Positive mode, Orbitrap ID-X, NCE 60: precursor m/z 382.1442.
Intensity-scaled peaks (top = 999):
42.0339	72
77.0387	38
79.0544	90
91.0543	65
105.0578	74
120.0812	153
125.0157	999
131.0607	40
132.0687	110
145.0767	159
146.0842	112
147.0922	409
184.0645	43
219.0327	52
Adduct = [M+H]+
Formula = C20H20ClN5O
Groups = amide, aniline nitrogen, benzene ring, pyrazole, aryl chloride
Smiles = n1(Cc2ccc(Cl)cc2)ccc(C(=O)NN=Cc2ccc(N(C)C)cc2)n1
